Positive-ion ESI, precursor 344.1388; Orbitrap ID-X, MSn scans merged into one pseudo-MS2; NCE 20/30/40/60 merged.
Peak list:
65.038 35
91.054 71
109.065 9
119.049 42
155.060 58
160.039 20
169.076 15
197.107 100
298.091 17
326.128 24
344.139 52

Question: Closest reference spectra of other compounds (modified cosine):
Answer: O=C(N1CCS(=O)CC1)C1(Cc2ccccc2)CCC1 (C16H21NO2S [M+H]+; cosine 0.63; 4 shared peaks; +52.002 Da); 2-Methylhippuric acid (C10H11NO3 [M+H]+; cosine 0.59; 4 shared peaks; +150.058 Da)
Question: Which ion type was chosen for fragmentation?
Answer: [M+H]+
Question: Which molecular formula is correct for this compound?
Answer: C21H17N3O2
Question: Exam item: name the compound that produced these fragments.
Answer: 3-(4-(1,3-dioxoisoindolin-2-yl)butyl)-1H-indole-5-carbonitrile
Question: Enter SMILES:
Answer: N#Cc1ccc2[nH]cc(CCCCN3C(=O)c4ccccc4C3=O)c2c1
